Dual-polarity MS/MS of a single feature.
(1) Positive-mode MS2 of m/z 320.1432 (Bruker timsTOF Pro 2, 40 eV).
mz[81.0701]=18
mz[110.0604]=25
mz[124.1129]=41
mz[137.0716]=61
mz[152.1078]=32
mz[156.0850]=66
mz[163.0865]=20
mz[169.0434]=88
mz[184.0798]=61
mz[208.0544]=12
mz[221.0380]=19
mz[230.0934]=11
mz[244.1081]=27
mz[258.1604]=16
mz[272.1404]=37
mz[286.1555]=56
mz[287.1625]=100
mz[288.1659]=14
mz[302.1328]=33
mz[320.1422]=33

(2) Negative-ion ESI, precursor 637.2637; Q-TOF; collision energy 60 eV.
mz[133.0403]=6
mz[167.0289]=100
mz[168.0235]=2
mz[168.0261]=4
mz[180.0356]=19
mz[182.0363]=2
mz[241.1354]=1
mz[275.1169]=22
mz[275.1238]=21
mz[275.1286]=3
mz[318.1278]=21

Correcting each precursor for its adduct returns 319.1359 from 320.1432 as [M+H]+, 319.1355 from 637.2637 as [2M-H]-.
Molecular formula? C16H21N3O2S
Which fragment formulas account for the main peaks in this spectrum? from the [M+H]+ precursor, 184.0798 C9H14NOS+, 169.0434 C7H9N2OS+, 156.0850 C8H14NS+, 137.0716 C7H9N2O+, 124.1129 C8H14N+
Title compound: 3-[(4-cyclopropyl-6-hydroxypyrimidin-2-yl)sulfanyl]-decahydroquinolin-2-one
Q: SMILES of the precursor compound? O=C1NC2CCCCC2CC1Sc1nc(O)cc(C2CC2)n1
